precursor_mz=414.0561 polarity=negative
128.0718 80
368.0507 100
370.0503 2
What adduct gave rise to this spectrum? [M+HCOO]-
Which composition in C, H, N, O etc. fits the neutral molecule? C16H20BrNO4
What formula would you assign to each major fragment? 368.0507 C16H19BrNO4-; 128.0718 C6H10NO2-
Suggested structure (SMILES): COC(=O)CC(NC(=O)C1CCOCC1)c1ccc(Br)cc1
MS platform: Bruker timsTOF Pro 2
Collision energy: 20/40/60 eV combined
Collision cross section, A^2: 191.9
